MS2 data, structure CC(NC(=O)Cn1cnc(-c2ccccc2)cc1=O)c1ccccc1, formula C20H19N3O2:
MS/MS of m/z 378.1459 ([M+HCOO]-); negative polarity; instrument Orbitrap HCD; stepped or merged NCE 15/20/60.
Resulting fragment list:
332.1394 100 C20H18N3O2-
203.0816 9
185.0710 46 C11H9N2O-
171.0554 4 C10H7N2O-
158.0603 2
157.0763 3 C10H9N2-
143.0606 4 C9H7N2-
142.0656 2 C10H8N-
61.9877 5
44.9976 26
41.9980 22 CNO-
